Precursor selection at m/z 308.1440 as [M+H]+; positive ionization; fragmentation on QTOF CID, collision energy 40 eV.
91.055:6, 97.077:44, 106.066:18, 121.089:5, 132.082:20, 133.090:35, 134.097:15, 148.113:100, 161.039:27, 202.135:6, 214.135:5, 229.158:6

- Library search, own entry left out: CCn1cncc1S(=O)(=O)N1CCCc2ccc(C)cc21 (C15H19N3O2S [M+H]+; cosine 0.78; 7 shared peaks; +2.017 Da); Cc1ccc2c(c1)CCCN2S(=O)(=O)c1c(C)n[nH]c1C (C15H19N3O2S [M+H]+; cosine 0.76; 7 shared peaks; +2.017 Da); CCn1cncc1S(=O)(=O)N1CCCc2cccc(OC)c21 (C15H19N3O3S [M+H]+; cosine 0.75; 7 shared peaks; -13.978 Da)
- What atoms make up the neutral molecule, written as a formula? C15H21N3O2S
- Any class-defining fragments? 91.055 = benzyl/tropylium
- Any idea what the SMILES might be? Cc1cnn(C)c1S(=O)(=O)N(C)c1cccc(C(C)C)c1
